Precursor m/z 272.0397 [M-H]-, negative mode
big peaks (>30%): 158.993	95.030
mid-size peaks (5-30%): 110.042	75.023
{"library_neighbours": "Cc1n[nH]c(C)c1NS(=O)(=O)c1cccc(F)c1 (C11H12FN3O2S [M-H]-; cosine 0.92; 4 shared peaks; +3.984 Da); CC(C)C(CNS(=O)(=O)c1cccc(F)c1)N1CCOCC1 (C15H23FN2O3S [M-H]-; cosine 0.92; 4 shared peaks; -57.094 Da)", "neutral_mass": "273.0471", "candidate_formulas": "C8H17Cl2N3OS (+0.1 ppm), C11H12FNO4S (-0.5 ppm), C7H11N7OS2 (+1.2 ppm), C8H13F2NO5S (-4.7 ppm); 35 CHNOPSFCl formulas within 10 ppm", "formula": "C11H12FNO4S", "groups": "carboxylic acid, sulfonamide, benzene ring, pyrrolidine, aryl fluoride", "smiles": "O=C(O)C1CCN(S(=O)(=O)c2cccc(F)c2)C1", "instrument": "Bruker timsTOF Pro 2", "collision_energy": "60 eV", "ccs": "162.8"}
